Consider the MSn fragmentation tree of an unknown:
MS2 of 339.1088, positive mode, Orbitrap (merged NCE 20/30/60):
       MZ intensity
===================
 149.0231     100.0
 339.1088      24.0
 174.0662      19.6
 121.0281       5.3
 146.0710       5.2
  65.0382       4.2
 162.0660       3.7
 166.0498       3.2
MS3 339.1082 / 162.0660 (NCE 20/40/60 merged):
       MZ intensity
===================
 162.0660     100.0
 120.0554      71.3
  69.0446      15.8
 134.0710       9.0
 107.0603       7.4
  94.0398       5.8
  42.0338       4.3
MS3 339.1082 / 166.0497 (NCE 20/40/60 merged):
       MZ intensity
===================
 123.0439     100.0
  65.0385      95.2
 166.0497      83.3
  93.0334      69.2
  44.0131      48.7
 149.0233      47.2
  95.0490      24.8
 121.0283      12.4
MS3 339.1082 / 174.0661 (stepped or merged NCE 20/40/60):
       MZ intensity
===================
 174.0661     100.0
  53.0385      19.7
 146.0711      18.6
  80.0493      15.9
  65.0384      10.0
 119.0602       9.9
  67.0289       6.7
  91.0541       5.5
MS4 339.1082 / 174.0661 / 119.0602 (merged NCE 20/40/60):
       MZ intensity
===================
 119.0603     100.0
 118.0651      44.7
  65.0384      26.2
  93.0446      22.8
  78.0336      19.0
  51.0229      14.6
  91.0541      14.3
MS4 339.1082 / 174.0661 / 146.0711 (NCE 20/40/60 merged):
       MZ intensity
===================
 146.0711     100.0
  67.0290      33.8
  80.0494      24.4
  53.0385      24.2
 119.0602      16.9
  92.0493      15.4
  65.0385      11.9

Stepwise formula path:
C17H15N4O4+, minus C9H7NO3 gives C8H8N3O+
C17H15N4O4+, minus C9H7N3O gives C8H8NO3+
C17H15N4O4+, minus C8H7NO3 gives C9H8N3O+, minus C2HNO gives C7H7N2+
C17H15N4O4+, minus C8H7NO3 gives C9H8N3O+, minus CO gives C8H8N3+
adduct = [M+H]+
formula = C17H14N4O4
smiles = O=C(c1ccc2c(c1)OCO2)N1CCc2nc3cc[nH]n3c(=O)c2C1
